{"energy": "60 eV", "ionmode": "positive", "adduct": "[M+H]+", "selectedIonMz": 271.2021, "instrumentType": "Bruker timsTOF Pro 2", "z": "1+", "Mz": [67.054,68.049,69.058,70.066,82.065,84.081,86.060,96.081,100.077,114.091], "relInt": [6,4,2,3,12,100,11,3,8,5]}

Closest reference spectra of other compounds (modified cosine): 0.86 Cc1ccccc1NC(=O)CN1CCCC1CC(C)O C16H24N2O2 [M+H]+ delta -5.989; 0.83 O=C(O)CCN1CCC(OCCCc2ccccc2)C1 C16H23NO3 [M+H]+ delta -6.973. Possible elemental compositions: C14H26N2O3 (+1.8 ppm), C12H23FN6 (-7.4 ppm), C7H23FN8O2 (+7.5 ppm), C14H26F4 (-8.3 ppm). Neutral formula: C14H26N2O3. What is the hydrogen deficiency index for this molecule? 3. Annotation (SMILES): CC1C(N2CCOCC2)CCN1C(=O)COC(C)C.
